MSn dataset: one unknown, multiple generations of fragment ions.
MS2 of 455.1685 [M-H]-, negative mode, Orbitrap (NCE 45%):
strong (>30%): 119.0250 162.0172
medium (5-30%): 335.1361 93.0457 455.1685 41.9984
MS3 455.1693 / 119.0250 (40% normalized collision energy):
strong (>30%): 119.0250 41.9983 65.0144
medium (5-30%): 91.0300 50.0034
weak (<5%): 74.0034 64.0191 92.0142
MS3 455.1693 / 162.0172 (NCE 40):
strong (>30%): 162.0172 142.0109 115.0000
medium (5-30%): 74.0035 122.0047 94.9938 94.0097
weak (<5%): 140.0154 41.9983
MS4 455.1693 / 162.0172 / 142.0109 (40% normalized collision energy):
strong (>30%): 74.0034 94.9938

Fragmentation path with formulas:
C24H22F3N4O2-, minus C18H19F3N2O gives C6H3N2O-
C24H22F3N4O2-, minus C18H19N3O gives C6H3F3NO-, minus FH gives C6H2F2NO-
Q: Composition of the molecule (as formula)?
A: C24H23F3N4O2
Q: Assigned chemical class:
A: Organoheterocyclic compounds > Piperidines > Benzylpiperidines
Q: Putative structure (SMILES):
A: O=C(Nc1cccnc1)N1CCC(Cc2cccc(Oc3ccc(C(F)(F)F)cn3)c2)CC1
